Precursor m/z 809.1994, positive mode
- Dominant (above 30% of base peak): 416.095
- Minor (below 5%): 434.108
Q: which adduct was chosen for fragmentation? [2M+Na]+. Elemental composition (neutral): C17H14F3N5O3. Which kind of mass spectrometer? Bruker timsTOF Pro 2. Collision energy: 20 eV. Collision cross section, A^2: 279.7.
